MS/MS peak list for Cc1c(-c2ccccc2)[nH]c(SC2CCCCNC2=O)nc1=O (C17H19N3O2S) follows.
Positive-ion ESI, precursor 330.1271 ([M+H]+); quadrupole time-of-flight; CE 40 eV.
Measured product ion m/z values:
m/z 268.145 (32) / m/z 221.056 (7) / m/z 219.059 (100) / m/z 213.103 (11) / m/z 202.033 (15) / m/z 196.054 (16) / m/z 187.087 (25) / m/z 160.077 (13) / m/z 117.071 (15) / m/z 116.054 (11) / m/z 112.076 (12) / m/z 84.081 (82)
